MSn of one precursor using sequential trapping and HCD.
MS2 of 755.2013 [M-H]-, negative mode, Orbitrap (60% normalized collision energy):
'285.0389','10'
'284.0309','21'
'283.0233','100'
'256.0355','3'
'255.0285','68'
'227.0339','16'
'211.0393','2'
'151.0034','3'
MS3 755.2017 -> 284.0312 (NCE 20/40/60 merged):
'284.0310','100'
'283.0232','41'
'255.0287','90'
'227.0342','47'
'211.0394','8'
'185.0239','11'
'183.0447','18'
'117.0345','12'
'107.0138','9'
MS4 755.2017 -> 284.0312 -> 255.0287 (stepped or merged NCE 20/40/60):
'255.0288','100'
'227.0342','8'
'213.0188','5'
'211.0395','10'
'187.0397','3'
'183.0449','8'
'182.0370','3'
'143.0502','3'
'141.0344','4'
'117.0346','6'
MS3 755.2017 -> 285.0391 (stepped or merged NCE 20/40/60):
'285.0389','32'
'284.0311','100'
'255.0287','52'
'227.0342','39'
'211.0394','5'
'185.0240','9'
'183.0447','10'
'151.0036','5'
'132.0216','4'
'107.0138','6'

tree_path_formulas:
C33H39O20- -(C18H31O14)-> C15H8O6- -(CHO)-> C14H7O5-
C33H39O20- -(C18H30O14)-> C15H9O6-
Question: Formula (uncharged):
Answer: C33H40O20
Question: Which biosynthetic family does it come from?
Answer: Shikimates and Phenylpropanoids / Flavonoids
Question: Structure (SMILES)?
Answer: CC1OC(OC2C(Oc3c(-c4ccc(O)cc4)oc4cc(OC5OC(CO)C(O)C(O)C5O)cc(O)c4c3=O)OC(CO)C(O)C2O)C(O)C(O)C1O
Question: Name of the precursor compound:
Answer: Kaempferol 3-O-neohesperidoside 7-O-glucoside
